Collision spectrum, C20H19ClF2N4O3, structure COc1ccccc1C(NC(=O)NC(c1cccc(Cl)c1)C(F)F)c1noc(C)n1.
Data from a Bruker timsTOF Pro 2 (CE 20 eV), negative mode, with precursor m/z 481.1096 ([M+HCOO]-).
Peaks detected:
83.025 : 24 C3H3N2O-, 144.057 : 19, 159.056 : 2 C9H7N2O-, 186.067 : 18 C10H8N3O-, 218.093 : 100 C11H12N3O2-, 244.073 : 3 C12H10N3O3-, 245.080 : 3, 310.075 : 3, 415.097 : 25 C20H17ClFN4O3-, 435.104 : 23 C20H18ClF2N4O3-
